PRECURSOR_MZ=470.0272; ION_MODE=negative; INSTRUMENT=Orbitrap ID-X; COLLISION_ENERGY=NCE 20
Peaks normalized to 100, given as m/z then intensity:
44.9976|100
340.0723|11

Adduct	[M+HCOO]-
Formula	C18H17FINO2
Name	N-[3-ethoxy-5-iodo-4-(2-propynyloxy)benzyl]-N-(4-fluorophenyl)amine
Smiles	Fc1ccc(NCc2cc(I)c(OCC#C)c(OCC)c2)cc1
